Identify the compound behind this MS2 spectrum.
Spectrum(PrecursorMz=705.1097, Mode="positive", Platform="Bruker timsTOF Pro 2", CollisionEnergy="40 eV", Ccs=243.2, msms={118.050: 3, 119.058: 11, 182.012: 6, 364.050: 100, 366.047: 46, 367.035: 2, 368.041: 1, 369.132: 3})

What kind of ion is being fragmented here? [2M+Na]+
Which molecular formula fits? C14H16ClN3O3S
Functional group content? aniline nitrogen; sulfonamide; benzene ring; imidazole; aryl chloride
Predicted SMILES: Cc1nc(S(=O)(=O)N2CC(C)Oc3c(Cl)cccc32)cn1C
